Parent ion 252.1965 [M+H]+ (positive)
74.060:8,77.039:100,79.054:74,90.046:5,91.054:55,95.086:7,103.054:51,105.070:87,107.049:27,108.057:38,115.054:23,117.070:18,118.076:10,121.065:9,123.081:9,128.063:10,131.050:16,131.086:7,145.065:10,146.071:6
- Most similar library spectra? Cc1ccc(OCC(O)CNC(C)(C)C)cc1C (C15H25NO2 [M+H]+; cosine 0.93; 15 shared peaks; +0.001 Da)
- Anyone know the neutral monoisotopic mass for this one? 251.1885
- Which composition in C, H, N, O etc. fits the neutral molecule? C15H25NO2
- Formula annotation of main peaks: 105.070 C8H9+; 79.054 C6H7+; 77.039 C6H5+
- Which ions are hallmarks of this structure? 77.039 = phenyl
- Annotated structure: Cc1cc(C)cc(OCC(O)CNC(C)(C)C)c1
- Which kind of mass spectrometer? Bruker timsTOF Pro 2
- CE: 60 eV
- CCS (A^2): 165.9
